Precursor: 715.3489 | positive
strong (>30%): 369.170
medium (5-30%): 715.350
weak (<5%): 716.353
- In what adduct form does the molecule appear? [2M+Na]+
- Give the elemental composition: C21H22N4O
- Instrument: Bruker timsTOF Pro 2
- Collision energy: stepped 20/40/60 eV
- CCS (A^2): 277.1
